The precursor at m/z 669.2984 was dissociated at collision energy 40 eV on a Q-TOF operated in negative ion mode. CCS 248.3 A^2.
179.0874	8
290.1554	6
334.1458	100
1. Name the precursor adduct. [2M-H]-
2. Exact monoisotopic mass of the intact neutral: 335.1533
3. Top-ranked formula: C18H22FNO4
4. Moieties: carboxylic acid; amide; benzene ring; pyrrolidine; aryl fluoride
5. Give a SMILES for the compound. CC1(C(=O)O)CCN(C(=O)C2(c3cccc(F)c3)CCOCC2)C1
6. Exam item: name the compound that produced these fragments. 1-[4-(3-fluorophenyl)oxane-4-carbonyl]-3-methylpyrrolidine-3-carboxylic acid
